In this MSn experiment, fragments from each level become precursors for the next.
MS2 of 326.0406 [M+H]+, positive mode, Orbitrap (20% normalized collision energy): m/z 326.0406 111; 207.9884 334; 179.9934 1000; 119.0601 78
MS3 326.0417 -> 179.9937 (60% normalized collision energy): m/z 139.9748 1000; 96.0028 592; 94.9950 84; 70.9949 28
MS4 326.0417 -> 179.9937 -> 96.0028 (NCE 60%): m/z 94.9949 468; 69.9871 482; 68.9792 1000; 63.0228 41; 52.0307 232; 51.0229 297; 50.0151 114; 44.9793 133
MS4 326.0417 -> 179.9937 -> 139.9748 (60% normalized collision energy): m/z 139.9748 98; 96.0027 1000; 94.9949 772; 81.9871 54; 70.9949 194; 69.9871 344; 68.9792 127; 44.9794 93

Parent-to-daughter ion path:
C16H12N3OS2+ -(C8H6N2O)-> C8H6NS2+ -(C2H2N)-> C6H4S2+
- Assigned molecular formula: C16H11N3OS2
- Annotation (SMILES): c1ccc(-c2noc(Cc3nc(-c4cccs4)cs3)n2)cc1
